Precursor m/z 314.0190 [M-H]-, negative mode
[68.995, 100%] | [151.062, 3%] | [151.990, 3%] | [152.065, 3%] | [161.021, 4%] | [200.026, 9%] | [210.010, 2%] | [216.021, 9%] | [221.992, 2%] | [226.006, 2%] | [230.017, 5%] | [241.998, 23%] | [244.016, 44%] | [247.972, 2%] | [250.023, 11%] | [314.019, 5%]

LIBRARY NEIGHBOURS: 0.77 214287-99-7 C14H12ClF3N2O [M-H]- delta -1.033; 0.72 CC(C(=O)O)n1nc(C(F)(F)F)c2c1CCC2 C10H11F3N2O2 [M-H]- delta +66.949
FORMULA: C14H9ClF3NO2
PRECURSOR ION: C14H8ClF3NO2-
FRAGMENTS: 250.023 C13H7ClF2N-, 244.016 C13H7ClNO2-, 241.998 C11H4ClF3N-, 230.017 C13H6ClFN-, 216.021 C12H7ClNO-, 200.026 C12H7ClN-, 151.990 C7H3ClNO-, 68.995 CF3-
RDBE: 9
NAME: efavirenz
SMILES: O=C1Nc2ccc(Cl)cc2C(C#CC2CC2)(C(F)(F)F)O1
MAIN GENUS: Stachybotrys
INSTRUMENT: Orbitrap ID-X
COLLISION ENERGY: 30% (normalized)
